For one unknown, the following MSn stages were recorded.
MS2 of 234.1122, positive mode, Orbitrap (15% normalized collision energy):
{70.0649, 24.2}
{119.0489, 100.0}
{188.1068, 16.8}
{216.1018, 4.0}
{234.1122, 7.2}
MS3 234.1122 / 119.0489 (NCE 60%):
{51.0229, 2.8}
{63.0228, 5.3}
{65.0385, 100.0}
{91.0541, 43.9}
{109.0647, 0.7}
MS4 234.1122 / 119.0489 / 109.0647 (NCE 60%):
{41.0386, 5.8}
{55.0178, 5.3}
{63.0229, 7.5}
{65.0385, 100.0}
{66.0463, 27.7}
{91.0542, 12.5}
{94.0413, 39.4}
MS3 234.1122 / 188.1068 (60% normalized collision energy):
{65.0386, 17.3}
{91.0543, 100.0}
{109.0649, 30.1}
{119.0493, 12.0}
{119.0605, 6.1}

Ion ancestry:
C13H16NO3+, minus C5H9NO2 gives C8H7O+
C13H16NO3+, minus CH2O2 gives C12H14NO+
1. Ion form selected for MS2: [M+H]+
2. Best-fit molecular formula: C13H15NO3
3. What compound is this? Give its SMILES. Cc1cccc(C(=O)NC2(C(=O)O)CCC2)c1
